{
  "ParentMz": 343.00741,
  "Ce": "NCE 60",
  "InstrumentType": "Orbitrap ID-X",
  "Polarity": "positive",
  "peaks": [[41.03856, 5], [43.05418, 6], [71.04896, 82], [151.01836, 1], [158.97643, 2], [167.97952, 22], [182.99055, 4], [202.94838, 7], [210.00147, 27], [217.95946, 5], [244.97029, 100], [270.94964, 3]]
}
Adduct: [M+H]+
Neutral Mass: 341.9997
Precursor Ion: C14H13Cl2N2O2S+
Fragments: 244.97029 C9H7Cl2N2S+; 71.04896 C4H7O+; 43.05418 C3H7+
Formula: C14H12Cl2N2O2S
Rdbe: 9
Groups: amide, benzene ring, thiazole, aryl chloride
Smiles: O=C(Nc1nc(-c2ccc(Cl)cc2Cl)cs1)C1CCCO1
